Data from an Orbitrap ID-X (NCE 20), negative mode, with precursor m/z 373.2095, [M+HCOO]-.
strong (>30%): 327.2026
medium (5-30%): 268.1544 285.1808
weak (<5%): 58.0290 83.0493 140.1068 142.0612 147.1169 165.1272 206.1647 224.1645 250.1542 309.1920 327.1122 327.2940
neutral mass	328.2111
candidate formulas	C15H28N4O4 (+0.7 ppm), C10H29ClN8O2 (+3.3 ppm), C16H29FN4S (+4.9 ppm); 8 CHNOPSFCl formulas within 5 ppm
formula	C15H28N4O4
precursor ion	C16H29N4O6-
neutral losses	CH2O2 (formic acid from the adduct) to 327.2026
class	Carboxylic acids and derivatives / Amino acids, peptides, and analogues
smiles	CCC(CC)C(NC(C)=O)C1C(N=C(N)N)CC(C(=O)O)C1O
name	Peramivir
